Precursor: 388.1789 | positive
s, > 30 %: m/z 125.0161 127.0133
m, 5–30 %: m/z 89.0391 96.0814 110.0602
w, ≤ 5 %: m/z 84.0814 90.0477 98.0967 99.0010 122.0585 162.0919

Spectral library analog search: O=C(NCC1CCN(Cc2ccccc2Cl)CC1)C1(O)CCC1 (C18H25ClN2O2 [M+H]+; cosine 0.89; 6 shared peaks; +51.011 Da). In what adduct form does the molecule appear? [M+H]+. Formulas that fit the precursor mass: C21H26ClN3O2 (+0.7 ppm), C14H28F3N5S2 (-5.7 ppm), C10H26ClN9O5 (-7.5 ppm); 82 CHNOPSFCl formulas within 10 ppm. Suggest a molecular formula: C21H26ClN3O2. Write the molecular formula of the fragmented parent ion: C21H27ClN3O2+. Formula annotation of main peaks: 125.0161 C7H6Cl+; 110.0602 C6H8NO+; 96.0814 C6H10N+. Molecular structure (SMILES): c1cc(CN(C)C(=O)CN2CCC(Oc3ccncc3C)CC2)ccc1Cl. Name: N-[(4-chlorophenyl)methyl]-N-methyl-2-{4-[(3-methylpyridin-4-yl)oxy]piperidin-1-yl}acetamide. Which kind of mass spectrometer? Bruker timsTOF Pro 2. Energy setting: 60 eV. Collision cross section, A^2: 196.5.
